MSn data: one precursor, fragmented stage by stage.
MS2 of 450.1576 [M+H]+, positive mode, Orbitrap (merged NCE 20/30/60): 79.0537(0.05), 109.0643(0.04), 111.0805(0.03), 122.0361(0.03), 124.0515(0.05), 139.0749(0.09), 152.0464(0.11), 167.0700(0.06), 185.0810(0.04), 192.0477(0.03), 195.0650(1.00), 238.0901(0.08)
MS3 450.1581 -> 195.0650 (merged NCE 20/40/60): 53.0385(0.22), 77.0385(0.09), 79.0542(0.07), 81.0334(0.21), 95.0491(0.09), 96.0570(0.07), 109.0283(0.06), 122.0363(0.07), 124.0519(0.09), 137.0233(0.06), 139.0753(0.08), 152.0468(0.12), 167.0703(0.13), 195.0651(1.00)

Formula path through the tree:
C22H28NO7S+ -(C12H17NO3S)-> C10H11O4+
Formula	C22H27NO7S
Smiles	CCOC(=O)c1c(NC(=O)c2cc(OC)c(OC)c(OC)c2)sc2c1CC(C)(C)OC2
